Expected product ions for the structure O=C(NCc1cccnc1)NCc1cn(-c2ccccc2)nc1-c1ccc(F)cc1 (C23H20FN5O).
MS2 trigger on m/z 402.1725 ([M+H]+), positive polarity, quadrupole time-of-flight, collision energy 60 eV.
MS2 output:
High (>30%): 135.0559 93.0584
Mid (5-30%): 251.0985 148.0567 250.0909 234.0727 249.0832 235.0795 238.0908 239.0985 130.0661 237.0829 117.0581 104.0509 236.0763 92.0503 224.0871 77.0398 121.0456
Collision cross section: 192.6
